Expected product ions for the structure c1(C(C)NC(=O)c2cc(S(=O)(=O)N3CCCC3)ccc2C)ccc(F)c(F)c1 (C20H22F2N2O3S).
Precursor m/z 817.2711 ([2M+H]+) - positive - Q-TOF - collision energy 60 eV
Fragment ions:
ProductMz|norm. int.
70.065|14
134.060|5
141.051|60
198.022|15
269.096|100
271.091|5
